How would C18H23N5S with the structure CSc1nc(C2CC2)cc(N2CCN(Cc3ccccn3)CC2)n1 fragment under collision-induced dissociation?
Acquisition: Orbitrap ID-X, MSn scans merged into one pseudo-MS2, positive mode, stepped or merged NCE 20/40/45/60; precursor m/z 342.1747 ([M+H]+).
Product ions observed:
<MZ>342.1741 234.1059 208.0903 192.0589 162.1025 135.0916 110.0599 65.0385</MZ>
<y>67 19 100 16 19 6 5 6</y>
